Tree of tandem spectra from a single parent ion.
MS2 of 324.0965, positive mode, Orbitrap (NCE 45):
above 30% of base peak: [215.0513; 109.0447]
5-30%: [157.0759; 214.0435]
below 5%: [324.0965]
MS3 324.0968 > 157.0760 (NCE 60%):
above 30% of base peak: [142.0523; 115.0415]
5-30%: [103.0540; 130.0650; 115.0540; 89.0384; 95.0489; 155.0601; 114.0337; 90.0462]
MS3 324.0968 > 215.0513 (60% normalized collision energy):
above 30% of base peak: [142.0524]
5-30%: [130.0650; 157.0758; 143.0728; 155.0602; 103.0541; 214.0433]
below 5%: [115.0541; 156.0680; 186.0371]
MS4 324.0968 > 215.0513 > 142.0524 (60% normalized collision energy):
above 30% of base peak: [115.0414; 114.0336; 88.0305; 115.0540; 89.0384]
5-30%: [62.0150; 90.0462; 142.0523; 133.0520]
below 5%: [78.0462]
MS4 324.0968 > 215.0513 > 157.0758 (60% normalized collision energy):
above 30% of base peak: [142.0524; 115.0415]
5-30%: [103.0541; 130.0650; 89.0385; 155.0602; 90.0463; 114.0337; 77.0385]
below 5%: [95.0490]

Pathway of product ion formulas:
C18H15FN3S+ -(C7H6F)-> C11H9N3S+
1. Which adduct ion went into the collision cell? [M+H]+
2. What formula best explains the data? C18H14FN3S
3. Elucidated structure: Cc1cc2nnc(SCc3ccccc3F)n2c2ccccc12
